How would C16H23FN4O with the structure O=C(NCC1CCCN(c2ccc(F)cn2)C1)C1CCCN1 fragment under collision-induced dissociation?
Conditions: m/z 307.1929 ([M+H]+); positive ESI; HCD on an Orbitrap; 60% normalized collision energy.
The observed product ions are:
70.0648 <1000> [C4H8N+] / 139.0663 <348> [C7H8FN2+] / 193.1136 <86> [C11H14FN2+] / 125.0507 <46> [C6H6FN2+]
